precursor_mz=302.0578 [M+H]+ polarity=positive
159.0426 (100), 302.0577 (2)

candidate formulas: C9H11F4N3O2S (-1.0 ppm), C12H10F3N3OS (+2.8 ppm), C8H17FN3O2PS2 (+7.1 ppm), C10H17Cl2NO5 (+7.1 ppm), C9H11N5O5S (+8.1 ppm); 56 CHNOPSFCl formulas within 10 ppm
formula: C12H10F3N3OS
fragments: 159.0426 C8H6F3+
groups: amide, benzene ring, trifluoromethyl
smiles: FC(F)(F)c1cccc(CN(C)C(=O)c2cnsn2)c1
instrument: Bruker timsTOF Pro 2
collision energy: 20 eV
ccs: 161.7
